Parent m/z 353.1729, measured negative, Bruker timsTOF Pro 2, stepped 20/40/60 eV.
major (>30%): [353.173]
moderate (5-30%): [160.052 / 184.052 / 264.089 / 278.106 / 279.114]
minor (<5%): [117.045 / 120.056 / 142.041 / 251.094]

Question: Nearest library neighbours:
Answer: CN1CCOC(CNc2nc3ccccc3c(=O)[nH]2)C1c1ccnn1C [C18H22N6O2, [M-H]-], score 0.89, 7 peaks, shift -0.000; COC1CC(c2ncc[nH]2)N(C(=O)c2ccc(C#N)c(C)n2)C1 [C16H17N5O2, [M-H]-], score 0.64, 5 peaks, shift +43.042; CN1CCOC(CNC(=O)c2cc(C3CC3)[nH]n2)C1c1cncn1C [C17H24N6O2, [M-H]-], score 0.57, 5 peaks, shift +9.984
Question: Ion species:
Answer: [M-H]-
Question: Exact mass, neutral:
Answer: 354.1804
Question: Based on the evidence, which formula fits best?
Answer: C18H22N6O2
Question: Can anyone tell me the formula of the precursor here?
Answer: C18H21N6O2-
Question: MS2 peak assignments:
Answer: 264.089 C14H10N5O-; 184.052 C10H6N3O-; 160.052 C8H6N3O-
Question: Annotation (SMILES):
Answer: CN1CCOC(CNc2nc3ccccc3c(=O)[nH]2)C1c1cncn1C
